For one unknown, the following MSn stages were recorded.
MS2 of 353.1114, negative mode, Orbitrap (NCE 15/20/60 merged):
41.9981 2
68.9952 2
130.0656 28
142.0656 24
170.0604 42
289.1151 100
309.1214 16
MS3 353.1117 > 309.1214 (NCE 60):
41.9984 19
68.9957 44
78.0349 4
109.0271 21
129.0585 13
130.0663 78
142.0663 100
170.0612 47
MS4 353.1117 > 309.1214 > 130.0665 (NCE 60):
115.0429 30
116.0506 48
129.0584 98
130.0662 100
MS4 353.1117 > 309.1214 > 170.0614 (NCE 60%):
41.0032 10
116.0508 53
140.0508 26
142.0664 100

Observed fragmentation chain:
C17H16F3N2O3- -(CO2)-> C16H16F3N2O- -(C7H8F3NO)-> C9H8N-
C17H16F3N2O3- -(CO2)-> C16H16F3N2O- -(C5H8F3N)-> C11H8NO-
adduct: [M-H]-
formula: C17H17F3N2O3
smiles: Cc1cc2ccccc2n1CC(=O)N1CCC(C(=O)O)(C(F)(F)F)C1
name: 1-[2-(2-methyl-1H-indol-1-yl)acetyl]-3-(trifluoromethyl)pyrrolidine-3-carboxylic acid
